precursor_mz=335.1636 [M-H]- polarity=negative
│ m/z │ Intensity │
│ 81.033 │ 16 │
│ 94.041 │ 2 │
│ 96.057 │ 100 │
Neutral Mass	336.1710
Candidate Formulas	C15H21FN6O2 (-0.4 ppm), C14H25FN2O6 (+3.6 ppm), C18H28N2S2 (+4.4 ppm), C15H24N6OS (-7.0 ppm); 38 CHNOPSFCl formulas within 10 ppm
Formula	C15H21FN6O2
Smiles	C(=O)(NCC1CC(F)CN1Cc1cc(C)no1)Nc1ccnn1C
Instrument	Bruker timsTOF Pro 2
Collision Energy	40 eV
Ccs	187.8
